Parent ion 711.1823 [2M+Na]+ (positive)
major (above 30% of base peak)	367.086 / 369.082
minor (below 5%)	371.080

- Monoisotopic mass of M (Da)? 344.0961
- Formula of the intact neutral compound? C15H21ClN2O3S
- Instrument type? Bruker timsTOF Pro 2
- Energy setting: 40 eV
- CCS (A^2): 247.9
